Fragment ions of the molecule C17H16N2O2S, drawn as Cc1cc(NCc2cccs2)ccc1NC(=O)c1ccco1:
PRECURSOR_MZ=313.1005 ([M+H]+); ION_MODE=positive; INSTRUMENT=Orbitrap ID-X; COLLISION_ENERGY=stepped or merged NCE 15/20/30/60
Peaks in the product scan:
313.1010; 205 [C17H17N2O2S+] | 229.0974; 374 [C13H13N2O2+] | 216.0894; 87 [C12H12N2O2+] | 202.0686; 23 [C12H12NS+] | 161.0709; 103 [C9H9N2O+] | 136.0755; 26 [C8H10NO+] | 133.0757; 99 [C8H9N2+] | 121.0757; 49 [C7H9N2+] | 97.0104; 999 [C5H5S+] | 95.0125; 100 [C5H3O2+] | 53.0383; 31 [C4H5+]
